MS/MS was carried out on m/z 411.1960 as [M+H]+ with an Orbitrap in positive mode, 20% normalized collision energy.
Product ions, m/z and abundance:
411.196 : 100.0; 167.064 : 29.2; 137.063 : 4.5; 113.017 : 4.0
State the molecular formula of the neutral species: C21H26N6OS
Please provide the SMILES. Cc1nc(C(=O)NC2CCN(c3nccs3)CC2)nn1-c1ccccc1C(C)C
